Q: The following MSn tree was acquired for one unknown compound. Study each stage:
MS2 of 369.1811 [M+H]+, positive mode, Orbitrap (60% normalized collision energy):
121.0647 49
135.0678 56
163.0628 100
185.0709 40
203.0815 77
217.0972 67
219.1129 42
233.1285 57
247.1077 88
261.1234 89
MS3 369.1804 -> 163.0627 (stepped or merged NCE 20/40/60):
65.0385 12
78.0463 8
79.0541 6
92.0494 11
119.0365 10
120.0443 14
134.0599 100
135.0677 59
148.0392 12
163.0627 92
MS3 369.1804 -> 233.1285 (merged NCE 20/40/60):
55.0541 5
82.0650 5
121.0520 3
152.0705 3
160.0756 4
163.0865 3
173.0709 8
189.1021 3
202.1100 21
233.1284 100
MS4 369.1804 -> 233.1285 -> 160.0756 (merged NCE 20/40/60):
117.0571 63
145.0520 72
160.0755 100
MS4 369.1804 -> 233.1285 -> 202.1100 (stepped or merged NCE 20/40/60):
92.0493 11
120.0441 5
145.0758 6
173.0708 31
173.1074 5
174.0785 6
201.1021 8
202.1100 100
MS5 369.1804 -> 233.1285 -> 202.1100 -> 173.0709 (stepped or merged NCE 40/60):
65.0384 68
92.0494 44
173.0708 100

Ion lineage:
C21H25N2O4+ -(C12H16NO2)-> C9H9NO2+
C21H25N2O4+ -(C8H8O2)-> C13H17N2O2+ -(C3H7NO)-> C10H10NO+
C21H25N2O4+ -(C8H8O2)-> C13H17N2O2+ -(CH3O)-> C12H14N2O+ -(C2H5)-> C10H9N2O+
Suggest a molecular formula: C21H24N2O4. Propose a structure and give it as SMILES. COc1cc(NC(=O)COc2cccc(C)c2)ccc1N1CCCCC1=O.
